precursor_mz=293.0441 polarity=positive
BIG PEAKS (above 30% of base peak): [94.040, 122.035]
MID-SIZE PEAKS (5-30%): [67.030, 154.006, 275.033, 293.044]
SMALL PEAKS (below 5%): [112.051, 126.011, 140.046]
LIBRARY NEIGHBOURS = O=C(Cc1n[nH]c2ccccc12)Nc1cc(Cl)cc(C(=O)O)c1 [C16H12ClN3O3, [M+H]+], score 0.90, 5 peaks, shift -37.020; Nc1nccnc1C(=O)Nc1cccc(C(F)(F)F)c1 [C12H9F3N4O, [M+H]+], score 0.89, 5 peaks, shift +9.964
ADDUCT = [M+H]+
NEUTRAL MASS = 292.0363
FORMULA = C12H9ClN4O3
FRAGMENTS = 275.033 C12H8ClN4O2+; 154.006 C7H5ClNO+; 122.035 C5H4N3O+; 94.040 C4H4N3+
NEUTRAL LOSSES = H2O (water) to 275.033
RDBE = 10
GROUPS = carboxylic acid; amide; benzene ring; aryl chloride
SMILES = Nc1nccnc1C(=O)Nc1cc(Cl)cc(C(=O)O)c1
INSTRUMENT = Bruker timsTOF Pro 2
COLLISION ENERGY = stepped 20/40/60 eV
CCS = 175.3
